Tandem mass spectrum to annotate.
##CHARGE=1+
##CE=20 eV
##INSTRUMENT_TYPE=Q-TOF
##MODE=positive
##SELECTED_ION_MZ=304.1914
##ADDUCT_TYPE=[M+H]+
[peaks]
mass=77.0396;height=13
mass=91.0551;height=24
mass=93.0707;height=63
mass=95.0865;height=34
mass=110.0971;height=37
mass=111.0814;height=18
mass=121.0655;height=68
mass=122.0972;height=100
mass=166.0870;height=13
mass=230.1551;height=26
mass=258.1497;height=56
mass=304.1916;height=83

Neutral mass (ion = [M+H]+): 304.1914 - 1.0073 = 303.1841 Da.
Within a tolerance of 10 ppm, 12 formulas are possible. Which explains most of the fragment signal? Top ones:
C18H25NO3 +2.2 ppm, 100%
C12H26N5O2P +5.6 ppm, 100%
C11H22FN7O2 +7.3 ppm, 100%
Candidate C18H25NO3 preferred (+2.2 ppm, RDBE 7); candidates such as C12H26N5O2P achieve the same coverage only with more heteroatom kinds.
Major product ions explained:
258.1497 C16H20NO2+, loss of ethanol (C2H6O)
230.1551 C15H20NO+, loss of C3H6O2
122.0972 C8H12N+, loss of C10H14O3
121.0655 C8H9O+, loss of C10H17NO2
111.0814 C7H11O+, loss of C11H15NO2
110.0971 C7H12N+, loss of C11H14O3
95.0865 C7H11+, loss of C11H15NO3
93.0707 C7H9+, loss of C11H17NO3
91.0551 C7H7+, loss of C11H19NO3
Cleaved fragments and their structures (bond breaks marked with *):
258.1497 *C1CC(NC(=O)COc2ccccc2C)C12CCC2
121.0655 *COc1ccccc1C
110.0971 *NC1CC(*)C12CCC2
95.0865 *C1CC(*)C12CCC2
Best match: CCOC1CC(NC(=O)COc2ccccc2C)C12CCC2 [C18H25NO3]
